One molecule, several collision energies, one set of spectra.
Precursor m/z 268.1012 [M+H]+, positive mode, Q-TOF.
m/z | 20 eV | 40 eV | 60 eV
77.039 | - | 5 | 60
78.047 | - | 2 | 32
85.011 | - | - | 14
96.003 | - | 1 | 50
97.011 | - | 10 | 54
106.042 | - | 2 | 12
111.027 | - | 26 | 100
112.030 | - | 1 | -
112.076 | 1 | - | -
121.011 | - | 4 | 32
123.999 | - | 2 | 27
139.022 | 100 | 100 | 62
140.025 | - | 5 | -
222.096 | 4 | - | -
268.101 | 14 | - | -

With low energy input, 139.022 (C7H7OS+) is the prominent product ion; with high energy input, 111.027 (C6H7S+) is.
FORMULA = C13H17NO3S
SMILES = CCc1ccsc1C(=O)N1CCC(C)(C(=O)O)C1
